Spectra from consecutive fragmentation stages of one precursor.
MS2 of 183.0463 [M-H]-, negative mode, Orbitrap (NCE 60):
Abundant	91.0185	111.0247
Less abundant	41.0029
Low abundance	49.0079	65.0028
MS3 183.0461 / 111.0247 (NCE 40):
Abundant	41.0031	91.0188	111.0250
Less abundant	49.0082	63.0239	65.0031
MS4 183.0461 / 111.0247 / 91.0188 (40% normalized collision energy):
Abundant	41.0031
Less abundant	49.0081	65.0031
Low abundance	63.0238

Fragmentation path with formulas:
C9H8FO3-, minus C3H4O2 gives C6H4FO-, minus FH gives C6H3O-
Question: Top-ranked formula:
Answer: C9H9FO3
Question: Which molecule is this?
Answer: 2-(3-fluorophenoxy)propanoic acid
Question: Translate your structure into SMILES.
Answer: c1(OC(C)C(=O)O)cccc(F)c1
